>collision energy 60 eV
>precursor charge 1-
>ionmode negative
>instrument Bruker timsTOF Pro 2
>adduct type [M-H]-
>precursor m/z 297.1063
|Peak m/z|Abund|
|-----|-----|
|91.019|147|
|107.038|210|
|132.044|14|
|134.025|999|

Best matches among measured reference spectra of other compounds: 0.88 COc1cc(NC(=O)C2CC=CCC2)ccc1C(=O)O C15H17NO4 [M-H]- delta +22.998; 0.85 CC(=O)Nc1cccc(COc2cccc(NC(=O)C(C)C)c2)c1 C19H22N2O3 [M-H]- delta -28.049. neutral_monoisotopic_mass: 298.1129. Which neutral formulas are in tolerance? C11H17F3N2O4 (-1.6 ppm), C14H16F2N2O3 (+2.3 ppm), C14H19ClF4 (+8.2 ppm), C12H16ClFN6 (+9.0 ppm), C11H20F2N2O3S (-9.0 ppm); 38 CHNOPSFCl formulas within 10 ppm. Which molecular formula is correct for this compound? C14H16F2N2O3. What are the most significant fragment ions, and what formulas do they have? 107.038 C6H5NO-; 91.019 C6H3O-. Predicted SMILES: O=C(CN1CCCC1=O)Nc1cccc(OCC(F)F)c1.
